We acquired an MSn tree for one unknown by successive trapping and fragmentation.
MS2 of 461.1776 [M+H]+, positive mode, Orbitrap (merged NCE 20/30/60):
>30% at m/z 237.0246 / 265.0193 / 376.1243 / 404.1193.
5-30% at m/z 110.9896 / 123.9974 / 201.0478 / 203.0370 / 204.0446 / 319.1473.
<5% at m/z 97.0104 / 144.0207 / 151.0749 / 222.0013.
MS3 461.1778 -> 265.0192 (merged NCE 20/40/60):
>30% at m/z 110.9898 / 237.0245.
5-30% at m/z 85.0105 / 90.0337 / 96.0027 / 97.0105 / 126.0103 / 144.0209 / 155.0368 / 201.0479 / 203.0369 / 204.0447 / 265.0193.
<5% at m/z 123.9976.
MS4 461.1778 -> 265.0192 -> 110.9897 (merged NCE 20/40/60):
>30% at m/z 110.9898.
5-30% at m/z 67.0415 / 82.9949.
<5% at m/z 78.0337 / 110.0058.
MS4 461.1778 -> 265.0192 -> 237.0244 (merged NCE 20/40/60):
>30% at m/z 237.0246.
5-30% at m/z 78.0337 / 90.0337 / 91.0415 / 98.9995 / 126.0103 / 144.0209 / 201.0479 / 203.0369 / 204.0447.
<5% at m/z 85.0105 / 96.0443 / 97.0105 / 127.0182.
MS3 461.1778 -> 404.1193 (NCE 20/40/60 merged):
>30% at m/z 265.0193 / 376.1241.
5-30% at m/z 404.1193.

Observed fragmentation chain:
C23H30ClN4O2S+ -(C11H20N2O)-> C12H10ClN2OS+ -(C7H7ClN2)-> C5H3OS+
C23H30ClN4O2S+ -(C11H20N2O)-> C12H10ClN2OS+ -(CO)-> C11H10ClN2S+
C23H30ClN4O2S+ -(C3H7N)-> C20H23ClN3O2S+
- What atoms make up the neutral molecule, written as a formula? C23H29ClN4O2S
- Structure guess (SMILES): Cc1ncc(Cl)cc1NCc1ccc(C(=O)NC(CC2CCCC2)C(=O)NC2CC2)s1
